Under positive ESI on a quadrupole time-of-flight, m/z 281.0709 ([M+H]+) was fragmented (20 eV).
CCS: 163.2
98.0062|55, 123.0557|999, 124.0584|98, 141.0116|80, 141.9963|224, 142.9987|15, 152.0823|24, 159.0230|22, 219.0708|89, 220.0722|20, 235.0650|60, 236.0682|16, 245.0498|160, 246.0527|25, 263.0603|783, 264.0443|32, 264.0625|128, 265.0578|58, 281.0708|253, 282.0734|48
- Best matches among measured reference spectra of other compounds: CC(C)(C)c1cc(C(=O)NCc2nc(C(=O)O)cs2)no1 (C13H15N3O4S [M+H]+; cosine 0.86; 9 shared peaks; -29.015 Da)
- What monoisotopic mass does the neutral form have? 280.0630
- What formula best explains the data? C11H12N4O3S
- What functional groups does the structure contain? carboxylic acid, amide, pyrazole, thiazole
- What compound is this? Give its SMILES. CCc1cc(C(=O)NCc2nc(C(=O)O)cs2)n[nH]1
